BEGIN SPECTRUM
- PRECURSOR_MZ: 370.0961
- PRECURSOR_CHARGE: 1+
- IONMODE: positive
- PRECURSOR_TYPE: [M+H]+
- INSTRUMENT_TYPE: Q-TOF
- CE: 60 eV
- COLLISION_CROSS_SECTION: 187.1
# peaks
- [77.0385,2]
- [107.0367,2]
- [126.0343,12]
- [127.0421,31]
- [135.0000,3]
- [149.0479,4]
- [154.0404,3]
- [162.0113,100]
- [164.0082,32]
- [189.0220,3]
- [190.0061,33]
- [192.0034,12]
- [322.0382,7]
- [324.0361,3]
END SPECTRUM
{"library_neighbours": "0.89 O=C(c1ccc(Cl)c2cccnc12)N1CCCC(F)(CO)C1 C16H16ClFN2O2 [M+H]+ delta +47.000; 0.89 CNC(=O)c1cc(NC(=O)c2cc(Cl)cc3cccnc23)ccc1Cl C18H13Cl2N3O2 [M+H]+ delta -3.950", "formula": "C19H16ClN3O3", "precursor_ion": "C19H17ClN3O3+", "fragments": "322.0382 C17H9ClN3O2+; 190.0061 C10H5ClNO+; 162.0113 C9H5ClN+; 127.0421 C9H5N+; 126.0343 C9H4N+", "smiles": "COc1ccc(NC(=O)c2cc(Cl)cc3cccnc23)cc1NC(C)=O"}
